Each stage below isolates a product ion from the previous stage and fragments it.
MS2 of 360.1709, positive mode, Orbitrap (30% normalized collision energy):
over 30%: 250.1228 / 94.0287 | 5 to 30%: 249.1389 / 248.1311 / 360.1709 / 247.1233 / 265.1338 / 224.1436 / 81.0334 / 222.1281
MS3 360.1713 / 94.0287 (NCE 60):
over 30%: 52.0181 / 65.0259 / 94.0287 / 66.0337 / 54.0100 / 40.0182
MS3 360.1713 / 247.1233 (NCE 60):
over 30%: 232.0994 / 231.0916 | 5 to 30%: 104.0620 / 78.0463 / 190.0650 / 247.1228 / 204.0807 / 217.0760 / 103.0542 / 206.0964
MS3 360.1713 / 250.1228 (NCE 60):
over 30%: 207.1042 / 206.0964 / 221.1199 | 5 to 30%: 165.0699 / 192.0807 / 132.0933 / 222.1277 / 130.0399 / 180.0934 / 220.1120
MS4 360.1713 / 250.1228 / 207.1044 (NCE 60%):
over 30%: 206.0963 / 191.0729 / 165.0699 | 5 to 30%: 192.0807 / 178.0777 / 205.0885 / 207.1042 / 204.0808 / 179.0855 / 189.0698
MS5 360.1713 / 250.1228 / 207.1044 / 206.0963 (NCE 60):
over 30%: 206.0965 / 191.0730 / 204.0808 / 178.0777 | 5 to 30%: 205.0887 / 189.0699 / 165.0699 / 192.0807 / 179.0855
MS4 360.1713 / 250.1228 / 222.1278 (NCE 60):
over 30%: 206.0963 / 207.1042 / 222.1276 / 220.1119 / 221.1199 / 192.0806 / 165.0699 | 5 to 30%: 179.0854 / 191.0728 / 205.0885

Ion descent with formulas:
C22H22N3O2+, minus C17H18N2O gives C5H4NO+
C22H22N3O2+, minus C5H7NO2 gives C17H15N2+
C22H22N3O2+, minus C5H6N2O gives C17H16NO+, minus C2H3O gives C15H13N+, minus H gives C15H12N+
C22H22N3O2+, minus C5H6N2O gives C17H16NO+, minus CO gives C16H16N+
adduct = [M+H]+
formula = C22H21N3O2
smiles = Cc1cc2c(cc1C)CN(c1cccc(C(=O)NN=Cc3ccco3)c1)C2
